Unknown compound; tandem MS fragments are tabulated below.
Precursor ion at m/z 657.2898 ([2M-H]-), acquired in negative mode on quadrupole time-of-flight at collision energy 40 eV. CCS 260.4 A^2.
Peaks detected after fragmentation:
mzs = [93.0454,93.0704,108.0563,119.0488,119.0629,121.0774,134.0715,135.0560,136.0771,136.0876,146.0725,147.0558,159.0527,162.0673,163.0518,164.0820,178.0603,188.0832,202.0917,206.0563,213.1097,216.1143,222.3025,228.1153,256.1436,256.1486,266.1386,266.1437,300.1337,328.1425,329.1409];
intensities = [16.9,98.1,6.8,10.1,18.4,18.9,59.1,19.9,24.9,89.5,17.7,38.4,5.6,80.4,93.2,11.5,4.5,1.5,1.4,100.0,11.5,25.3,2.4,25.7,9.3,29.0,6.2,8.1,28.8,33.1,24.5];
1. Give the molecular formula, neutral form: C16H19N5O3
2. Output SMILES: C#CCCC1(CCC(=O)NC2CCCn3nc(C(=O)O)cc32)N=N1
